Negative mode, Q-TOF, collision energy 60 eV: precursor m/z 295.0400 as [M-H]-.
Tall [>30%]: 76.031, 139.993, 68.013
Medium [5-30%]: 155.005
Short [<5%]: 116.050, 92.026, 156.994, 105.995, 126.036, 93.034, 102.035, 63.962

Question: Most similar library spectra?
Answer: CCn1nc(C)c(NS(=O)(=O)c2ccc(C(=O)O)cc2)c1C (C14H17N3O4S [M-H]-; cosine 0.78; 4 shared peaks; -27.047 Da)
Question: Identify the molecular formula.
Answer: C12H12N2O5S
Question: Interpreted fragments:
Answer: 155.005 C6H5NO2S-, 139.993 C6H4O2S-, 92.026 C6H4O-, 76.031 C6H4-, 68.013 C3H2NO-
Question: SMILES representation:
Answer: CC(NS(=O)(=O)c1ccc(C(=O)O)cc1)c1ccon1
Question: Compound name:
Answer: 4-{[1-(1,2-oxazol-3-yl)ethyl]sulfamoyl}benzoic acid
